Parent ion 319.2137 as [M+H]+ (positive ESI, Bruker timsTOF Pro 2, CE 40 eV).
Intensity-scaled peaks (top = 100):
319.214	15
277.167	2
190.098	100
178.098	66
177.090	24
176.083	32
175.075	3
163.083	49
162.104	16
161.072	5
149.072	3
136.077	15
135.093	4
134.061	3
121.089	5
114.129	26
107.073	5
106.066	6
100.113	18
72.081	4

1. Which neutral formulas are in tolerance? C17H26N4O2 (+2.7 ppm), C16H30O6 (+6.9 ppm), C14H30N4O2S (-7.9 ppm); 14 CHNOPSFCl formulas within 10 ppm
2. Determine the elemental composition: C17H26N4O2
3. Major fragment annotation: 190.098 C10H12N3O+, 178.098 C9H12N3O+, 176.083 C9H10N3O+
4. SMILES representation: Cc1cc(C)c2c(OCC(=O)N(C(C)C)C(C)C)nn(C)c2n1
5. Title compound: N,N-bis(propan-2-yl)-2-({1,4,6-trimethyl-1H-pyrazolo[3,4-b]pyridin-3-yl}oxy)acetamide
